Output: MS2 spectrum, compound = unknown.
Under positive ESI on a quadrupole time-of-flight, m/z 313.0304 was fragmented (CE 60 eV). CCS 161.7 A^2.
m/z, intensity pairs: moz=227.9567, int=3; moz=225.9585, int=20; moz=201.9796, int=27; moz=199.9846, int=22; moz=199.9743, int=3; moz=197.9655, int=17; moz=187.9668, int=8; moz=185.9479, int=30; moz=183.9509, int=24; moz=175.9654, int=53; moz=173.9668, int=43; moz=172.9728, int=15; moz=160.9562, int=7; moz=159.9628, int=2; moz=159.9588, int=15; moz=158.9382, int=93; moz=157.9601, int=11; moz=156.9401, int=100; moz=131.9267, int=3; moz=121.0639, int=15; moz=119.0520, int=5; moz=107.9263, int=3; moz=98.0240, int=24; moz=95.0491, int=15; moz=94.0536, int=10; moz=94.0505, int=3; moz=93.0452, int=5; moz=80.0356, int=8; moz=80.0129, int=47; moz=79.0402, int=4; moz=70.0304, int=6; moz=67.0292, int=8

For [M+H]+ the neutral molecule weighs 313.0304 - 1.0073 = 312.0231.
Elemental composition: C11H13BrN4O2, +3.0 ppm, RDBE 7.
Fragment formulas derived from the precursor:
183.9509 C5H3BrN3+, loss of C6H11NO2
173.9668 C4H5BrN3+, loss of C7H9NO2
156.9401 C4H2BrN2+, loss of C7H12N2O2
98.0240 C4H4NO2+, loss of C7H10BrN3
80.0129 C4H2NO+, loss of C7H12BrN3O
Explained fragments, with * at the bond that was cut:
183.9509 *C(*)Nc1ncc(Br)cn1
173.9668 *Nc1ncc(Br)cn1
156.9401 *c1ncc(Br)cn1
98.0240 *C1CC(=O)N(*)C1=O
Hence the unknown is CC(C)N1C(=O)CC(Nc2ncc(Br)cn2)C1=O, corresponding to C11H13BrN4O2.
